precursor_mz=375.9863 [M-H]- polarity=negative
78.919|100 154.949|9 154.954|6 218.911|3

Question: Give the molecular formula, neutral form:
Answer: C13H16BrNO5S
Question: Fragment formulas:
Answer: 218.911 C6H4BrO2S-; 154.949 C6H4Br-; 78.919 Br-
Question: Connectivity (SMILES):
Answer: COCC1(C(=O)O)CCCN1S(=O)(=O)c1ccc(Br)cc1
Question: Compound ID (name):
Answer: 1-(4-bromobenzenesulfonyl)-2-(methoxymethyl)pyrrolidine-2-carboxylic acid
Question: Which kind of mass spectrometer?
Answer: Bruker timsTOF Pro 2
Question: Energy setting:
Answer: 60 eV
Question: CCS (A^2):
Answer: 172.4
